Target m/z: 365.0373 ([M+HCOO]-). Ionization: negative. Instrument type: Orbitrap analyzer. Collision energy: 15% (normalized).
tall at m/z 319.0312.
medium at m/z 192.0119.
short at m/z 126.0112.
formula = C15H13ClN2O2S
fragments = 319.0312 C15H12ClN2O2S-, 192.0119 C9H6NO2S-
neutral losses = CH2O2 (formic acid from the adduct) to 319.0312
groups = aniline nitrogen; benzene ring; aryl chloride
smiles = S=C(NCc1ccc2c(c1)OCO2)Nc1ccc(Cl)cc1
